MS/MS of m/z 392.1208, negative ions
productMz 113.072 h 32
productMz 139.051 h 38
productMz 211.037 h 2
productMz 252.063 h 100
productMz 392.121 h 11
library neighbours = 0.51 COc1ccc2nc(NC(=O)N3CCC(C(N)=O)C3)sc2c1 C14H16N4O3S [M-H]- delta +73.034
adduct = [M-H]-
formula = C17H23N5O2S2
class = Organic acids and derivatives > Carboxylic acids and derivatives > Amino acids, peptides, and analogues
name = A66
smiles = Cc1nc(NC(=O)N2CCCC2C(N)=O)sc1-c1csc(C(C)(C)C)n1
instrument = Orbitrap ID-X
collision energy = 30% (normalized)
